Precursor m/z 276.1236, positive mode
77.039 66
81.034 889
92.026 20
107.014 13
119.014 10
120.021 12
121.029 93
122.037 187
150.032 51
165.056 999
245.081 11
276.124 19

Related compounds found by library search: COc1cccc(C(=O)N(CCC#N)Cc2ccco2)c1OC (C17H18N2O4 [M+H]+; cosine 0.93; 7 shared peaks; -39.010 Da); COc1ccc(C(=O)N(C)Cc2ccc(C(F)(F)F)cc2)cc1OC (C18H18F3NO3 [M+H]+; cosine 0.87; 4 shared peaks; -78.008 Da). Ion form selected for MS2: [M+H]+. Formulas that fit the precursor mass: C7H19ClFN5O3 (+1.0 ppm), C15H17NO4 (+2.1 ppm), C9H18N5O3P (+5.8 ppm); 18 CHNOPSFCl formulas within 10 ppm. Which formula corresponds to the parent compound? C15H17NO4. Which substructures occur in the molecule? amide, methoxy, benzene ring, furan. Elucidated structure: C(c1ccco1)N(C)C(=O)c1cccc(OC)c1OC. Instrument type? Bruker timsTOF Pro 2. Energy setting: 20/40/60 eV combined. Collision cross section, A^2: 158.5.
